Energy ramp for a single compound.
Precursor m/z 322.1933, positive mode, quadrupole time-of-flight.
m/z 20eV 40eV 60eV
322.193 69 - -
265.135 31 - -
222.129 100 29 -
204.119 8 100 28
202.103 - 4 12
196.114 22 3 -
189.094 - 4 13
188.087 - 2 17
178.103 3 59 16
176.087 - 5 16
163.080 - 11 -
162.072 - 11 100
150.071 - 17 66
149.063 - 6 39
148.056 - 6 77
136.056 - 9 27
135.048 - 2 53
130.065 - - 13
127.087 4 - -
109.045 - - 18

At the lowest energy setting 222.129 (C13H17FNO+) is the base peak; at the highest, 162.072 (C10H9FN+) is.
Q: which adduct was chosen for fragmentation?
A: [M+H]+
Q: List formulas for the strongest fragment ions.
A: 265.135 C14H18FN2O2+; 222.129 C13H17FNO+; 204.119 C13H15FN+; 202.103 C13H13FN+; 196.114 C11H15FNO+; 189.094 C12H12FN+; 188.087 C12H11FN+; 178.103 C11H13FN+
Q: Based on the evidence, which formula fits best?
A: C17H24FN3O2
Q: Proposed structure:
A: C=CCNC(=O)NC(C)c1cc(F)ccc1N1CCC(O)CC1
